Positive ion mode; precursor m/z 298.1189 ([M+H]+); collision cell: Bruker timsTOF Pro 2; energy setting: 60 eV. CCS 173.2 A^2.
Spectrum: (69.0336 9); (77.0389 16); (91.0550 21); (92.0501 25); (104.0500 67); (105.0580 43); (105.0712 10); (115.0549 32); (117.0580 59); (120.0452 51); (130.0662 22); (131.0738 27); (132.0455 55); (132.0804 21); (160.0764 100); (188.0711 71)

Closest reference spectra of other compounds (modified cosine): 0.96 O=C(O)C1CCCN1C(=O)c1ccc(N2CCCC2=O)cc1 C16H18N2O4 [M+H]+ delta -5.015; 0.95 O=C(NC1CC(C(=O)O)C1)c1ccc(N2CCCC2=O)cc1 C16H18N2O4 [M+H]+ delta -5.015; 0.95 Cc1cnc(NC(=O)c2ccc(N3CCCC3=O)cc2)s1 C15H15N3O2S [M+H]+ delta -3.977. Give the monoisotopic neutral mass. 297.1113. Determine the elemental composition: C16H15N3O3. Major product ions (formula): 188.0711 C11H10NO2+; 160.0764 C10H10NO+; 104.0500 C7H6N+. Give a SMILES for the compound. O=C(Nc1ncccc1O)c1ccc(N2CCCC2=O)cc1.
